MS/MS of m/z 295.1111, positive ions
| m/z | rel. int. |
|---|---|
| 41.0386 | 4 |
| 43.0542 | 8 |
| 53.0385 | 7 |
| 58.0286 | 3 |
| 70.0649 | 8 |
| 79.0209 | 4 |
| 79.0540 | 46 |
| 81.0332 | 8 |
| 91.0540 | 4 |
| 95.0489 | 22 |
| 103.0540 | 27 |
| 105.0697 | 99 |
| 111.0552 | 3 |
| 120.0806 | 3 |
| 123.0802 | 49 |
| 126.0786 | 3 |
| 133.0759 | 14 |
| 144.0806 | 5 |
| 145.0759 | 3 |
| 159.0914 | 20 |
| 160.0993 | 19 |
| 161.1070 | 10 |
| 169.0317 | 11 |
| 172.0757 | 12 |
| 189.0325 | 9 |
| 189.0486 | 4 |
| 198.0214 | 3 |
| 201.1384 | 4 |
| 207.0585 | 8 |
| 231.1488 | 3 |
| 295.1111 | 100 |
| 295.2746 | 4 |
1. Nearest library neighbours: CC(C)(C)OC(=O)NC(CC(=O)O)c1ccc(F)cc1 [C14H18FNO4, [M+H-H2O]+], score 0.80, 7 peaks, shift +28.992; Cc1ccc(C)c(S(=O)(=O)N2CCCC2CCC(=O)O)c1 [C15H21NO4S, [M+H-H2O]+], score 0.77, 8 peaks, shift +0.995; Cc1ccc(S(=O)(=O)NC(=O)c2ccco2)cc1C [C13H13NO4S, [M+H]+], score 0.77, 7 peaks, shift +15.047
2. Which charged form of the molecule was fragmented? [M+H]+
3. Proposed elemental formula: C14H18N2O3S
4. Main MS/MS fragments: 207.0585 C10H11N2OS+, 189.0325 C6H9N2O3S+, 169.0317 C8H9O2S+, 105.0697 C8H9+, 103.0540 C8H7+, 95.0489 C6H7O+, 81.0332 C5H5O+, 43.0542 C3H7+
5. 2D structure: Cc1cc(C)ccc1S(=O)(=O)Nc1cc(C(C)C)on1
6. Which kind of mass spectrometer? Orbitrap ID-X
7. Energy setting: stepped or merged NCE 20/30/60
